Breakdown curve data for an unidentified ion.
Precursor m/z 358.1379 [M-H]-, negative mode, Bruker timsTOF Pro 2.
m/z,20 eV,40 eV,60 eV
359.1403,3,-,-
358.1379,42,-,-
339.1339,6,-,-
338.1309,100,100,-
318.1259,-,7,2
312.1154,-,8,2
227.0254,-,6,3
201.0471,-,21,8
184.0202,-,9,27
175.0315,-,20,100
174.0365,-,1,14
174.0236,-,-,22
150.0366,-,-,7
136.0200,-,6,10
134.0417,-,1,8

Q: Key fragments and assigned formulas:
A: 338.1309 C19H17FN3O2-, 201.0471 C11H6FN2O-, 184.0202 C11H3FNO-
Q: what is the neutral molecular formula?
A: C19H19F2N3O2
Q: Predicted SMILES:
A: O=C(Nc1ccnc(Oc2ccc(F)cc2F)c1)N1CCC2CCCC21
